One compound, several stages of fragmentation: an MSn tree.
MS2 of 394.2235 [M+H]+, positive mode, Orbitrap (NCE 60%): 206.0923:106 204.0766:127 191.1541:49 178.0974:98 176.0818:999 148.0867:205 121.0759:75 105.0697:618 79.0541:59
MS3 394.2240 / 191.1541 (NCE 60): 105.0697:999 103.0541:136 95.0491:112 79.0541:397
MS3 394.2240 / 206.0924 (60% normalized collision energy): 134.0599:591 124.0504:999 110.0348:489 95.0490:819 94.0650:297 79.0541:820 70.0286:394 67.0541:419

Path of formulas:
C22H28N5O2+, minus C10H9N3O2 gives C12H19N2+
C22H28N5O2+, minus C12H16N2 gives C10H12N3O2+
Neutral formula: C22H27N5O2
Proposed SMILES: Cc1nc2cc(=O)[nH]n2c(C)c1CC(=O)N1CCN(CCc2ccccc2)CC1
